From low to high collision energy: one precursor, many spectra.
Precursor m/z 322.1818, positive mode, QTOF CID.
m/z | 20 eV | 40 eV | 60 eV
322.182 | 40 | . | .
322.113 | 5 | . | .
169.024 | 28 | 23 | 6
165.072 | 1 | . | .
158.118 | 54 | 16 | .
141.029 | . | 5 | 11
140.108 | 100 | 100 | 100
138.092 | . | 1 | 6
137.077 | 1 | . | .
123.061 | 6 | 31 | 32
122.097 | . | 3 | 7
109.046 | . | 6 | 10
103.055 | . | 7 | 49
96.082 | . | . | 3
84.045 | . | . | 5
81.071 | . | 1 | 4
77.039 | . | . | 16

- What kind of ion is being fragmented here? [M+H]+
- Which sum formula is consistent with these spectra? C18H24FNO3
- 2D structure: CC(CC(=O)N1CCCCC1CCC(=O)O)c1cccc(F)c1
